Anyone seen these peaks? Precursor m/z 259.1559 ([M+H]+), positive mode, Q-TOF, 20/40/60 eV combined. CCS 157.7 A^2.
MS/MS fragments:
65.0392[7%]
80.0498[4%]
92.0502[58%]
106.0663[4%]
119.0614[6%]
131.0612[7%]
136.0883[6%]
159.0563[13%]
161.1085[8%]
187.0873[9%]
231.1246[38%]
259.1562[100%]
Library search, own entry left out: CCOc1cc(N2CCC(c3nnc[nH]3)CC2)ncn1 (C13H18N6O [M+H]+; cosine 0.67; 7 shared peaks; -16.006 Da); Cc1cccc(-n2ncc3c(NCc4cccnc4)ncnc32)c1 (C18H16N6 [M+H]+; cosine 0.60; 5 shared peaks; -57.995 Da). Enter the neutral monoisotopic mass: 258.1481. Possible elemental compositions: C14H18N4O (+2.2 ppm), C11H19FN4O2 (-2.2 ppm), C13H23ClN2O (-4.9 ppm), C8H20F2N4O3 (-6.7 ppm), C9H18F4N4 (+7.2 ppm); 10 CHNOPSFCl formulas within 10 ppm. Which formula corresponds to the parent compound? C14H18N4O. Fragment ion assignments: 231.1246 C12H15N4O+; 119.0614 C7H7N2+; 92.0502 C6H6N+. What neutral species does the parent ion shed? C2H4 (ethylene) to 231.1246. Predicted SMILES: CCOc1cc(N(CC)Cc2ccccn2)ncn1. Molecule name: 6-ethoxy-N-ethyl-N-[(pyridin-2-yl)methyl]pyrimidin-4-amine.
